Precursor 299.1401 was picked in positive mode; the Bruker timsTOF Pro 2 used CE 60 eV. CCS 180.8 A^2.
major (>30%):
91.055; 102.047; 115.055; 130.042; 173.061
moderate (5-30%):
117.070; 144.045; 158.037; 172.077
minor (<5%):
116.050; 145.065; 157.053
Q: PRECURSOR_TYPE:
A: [M+H]+
Q: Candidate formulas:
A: C11H24Cl2N4O (+0.4 ppm), C10H18N8OS (+1.3 ppm), C17H18N2O3 (+3.6 ppm), C11H20F2N2O5 (-4.0 ppm), C11H19N6O2P (+7.1 ppm); 33 CHNOPSFCl formulas within 10 ppm
Q: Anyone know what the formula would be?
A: C17H18N2O3
Q: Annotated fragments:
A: 173.061 C11H9O2+; 172.077 C11H10NO+; 158.037 C10H6O2+; 130.042 C9H6O+; 117.070 C9H9+; 115.055 C9H7+; 102.047 C8H6+; 91.055 C7H7+
Q: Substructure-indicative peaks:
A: 91.055 = benzyl/tropylium
Q: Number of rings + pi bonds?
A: 10
Q: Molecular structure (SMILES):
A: CCc1ccc2occ(C(=O)NCc3cnc(CC)o3)c2c1
